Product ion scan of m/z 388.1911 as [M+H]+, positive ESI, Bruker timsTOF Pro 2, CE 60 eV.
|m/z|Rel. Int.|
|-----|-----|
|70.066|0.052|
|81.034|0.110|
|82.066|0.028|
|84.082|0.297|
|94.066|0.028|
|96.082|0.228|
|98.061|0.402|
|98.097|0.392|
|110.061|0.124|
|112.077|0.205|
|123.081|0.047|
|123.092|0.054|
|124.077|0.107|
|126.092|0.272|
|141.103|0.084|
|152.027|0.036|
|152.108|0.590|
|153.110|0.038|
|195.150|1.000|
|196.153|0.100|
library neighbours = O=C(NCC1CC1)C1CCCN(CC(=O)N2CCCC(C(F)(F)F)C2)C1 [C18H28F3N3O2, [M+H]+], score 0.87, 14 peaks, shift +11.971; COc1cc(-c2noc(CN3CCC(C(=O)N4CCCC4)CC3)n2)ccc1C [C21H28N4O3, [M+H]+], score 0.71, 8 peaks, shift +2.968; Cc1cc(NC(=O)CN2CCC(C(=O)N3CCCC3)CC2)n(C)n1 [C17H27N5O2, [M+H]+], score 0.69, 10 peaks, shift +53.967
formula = C20H26ClN5O
smiles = Cn1c(CN2CCCC(C(=O)NCC3CC3)C2)nnc1-c1ccc(Cl)cc1
